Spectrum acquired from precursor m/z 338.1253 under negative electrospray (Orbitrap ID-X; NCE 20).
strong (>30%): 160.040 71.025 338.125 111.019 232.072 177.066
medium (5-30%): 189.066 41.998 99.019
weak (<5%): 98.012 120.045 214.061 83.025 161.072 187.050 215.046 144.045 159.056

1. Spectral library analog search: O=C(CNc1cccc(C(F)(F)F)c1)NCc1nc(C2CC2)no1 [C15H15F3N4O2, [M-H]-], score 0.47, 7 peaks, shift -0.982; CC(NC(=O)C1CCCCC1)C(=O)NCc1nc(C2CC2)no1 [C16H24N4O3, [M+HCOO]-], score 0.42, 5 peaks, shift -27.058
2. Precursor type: [M-H]-
3. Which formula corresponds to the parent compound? C17H17N5O3
4. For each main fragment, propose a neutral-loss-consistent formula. 189.066 C10H9N2O2-; 177.066 C9H9N2O2-; 160.040 C9H6NO2-; 111.019 C4H3N2O2-; 71.025 C2H3N2O-
5. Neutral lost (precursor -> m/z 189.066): C7H7N3O
6. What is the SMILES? Cn1cccc1-c1noc(CNC(=O)CNC(=O)c2ccccc2)n1
